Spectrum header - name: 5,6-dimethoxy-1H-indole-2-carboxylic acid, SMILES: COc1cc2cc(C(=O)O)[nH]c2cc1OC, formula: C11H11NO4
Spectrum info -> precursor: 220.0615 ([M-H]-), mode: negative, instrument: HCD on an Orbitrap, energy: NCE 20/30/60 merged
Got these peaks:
mz 90.034 intens 2, mz 118.029 intens 100, mz 146.024 intens 83 <C8H4NO2->, mz 161.048 intens 90 <C9H7NO2->, mz 176.071 intens 85 <C10H10NO2->, mz 220.061 intens 8 <C11H10NO4->
